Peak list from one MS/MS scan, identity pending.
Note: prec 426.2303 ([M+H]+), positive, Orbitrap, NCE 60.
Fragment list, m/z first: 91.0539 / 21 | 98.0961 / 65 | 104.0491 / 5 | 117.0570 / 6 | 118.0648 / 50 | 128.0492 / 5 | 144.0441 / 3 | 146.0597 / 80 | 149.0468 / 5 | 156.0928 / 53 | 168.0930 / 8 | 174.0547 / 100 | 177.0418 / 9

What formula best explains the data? C23H28FN5O2
Q: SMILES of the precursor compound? CCc1ncnc(N(C)CC2CCN(C(=O)c3[nH]c4ccccc4c3OC)CC2)c1F
